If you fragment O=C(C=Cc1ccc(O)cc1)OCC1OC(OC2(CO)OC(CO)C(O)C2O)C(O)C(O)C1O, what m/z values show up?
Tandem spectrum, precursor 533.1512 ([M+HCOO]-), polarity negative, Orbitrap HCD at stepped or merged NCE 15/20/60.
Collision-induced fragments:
MAJOR (>30%): 119.050 [C8H7O-]; 145.029 [C9H5O2-]
MODERATE (5-30%): 59.014 [C2H3O2-]; 71.014 [C3H3O2-]; 117.034 [C8H5O-]; 161.061 [C10H9O2-]; 163.040 [C9H7O3-]; 487.143 [C21H27O13-]
MINOR (<5%): 89.024 [C3H5O3-]; 101.024 [C4H5O3-]; 113.024 [C5H5O3-]; 177.056 [C10H9O3-]; 205.050 [C11H9O4-]
